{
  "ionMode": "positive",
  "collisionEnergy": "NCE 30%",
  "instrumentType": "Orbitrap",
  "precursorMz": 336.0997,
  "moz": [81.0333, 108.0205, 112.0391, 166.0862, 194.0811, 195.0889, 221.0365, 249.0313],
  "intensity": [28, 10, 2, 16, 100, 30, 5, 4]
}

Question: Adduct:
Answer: [M+H]+
Question: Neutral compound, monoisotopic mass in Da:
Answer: 335.0924
Question: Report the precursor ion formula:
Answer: C17H19ClNO4+
Question: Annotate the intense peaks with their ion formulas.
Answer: 195.0889 C10H13NO3+, 194.0811 C10H12NO3+, 81.0333 C5H5O+
Question: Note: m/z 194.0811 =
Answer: C10H12NO3+
Question: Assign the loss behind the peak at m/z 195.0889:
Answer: C7H6ClO
Question: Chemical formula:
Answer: C17H18ClNO4
Question: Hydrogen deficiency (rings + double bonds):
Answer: 9
Question: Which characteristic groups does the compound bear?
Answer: amide, benzene ring, morpholine, furan, aryl chloride
Question: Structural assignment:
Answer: Cc1cc(OCc2ccc(C(=O)N3CCOCC3)o2)ccc1Cl
Question: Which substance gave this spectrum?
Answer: 4-chloro-3-methylphenyl [5-(4-morpholinylcarbonyl)-2-furyl]methyl ether
